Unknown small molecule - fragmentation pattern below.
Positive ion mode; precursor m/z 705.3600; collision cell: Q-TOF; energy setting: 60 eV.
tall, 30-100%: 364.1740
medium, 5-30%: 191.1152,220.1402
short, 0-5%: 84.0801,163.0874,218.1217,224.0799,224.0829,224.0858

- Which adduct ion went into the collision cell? [2M+Na]+
- Predicted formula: C18H23N5O2
- Structure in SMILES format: CN1CCCC1C(=O)NCC1CN(C(=O)c2n[nH]c3ccccc23)C1
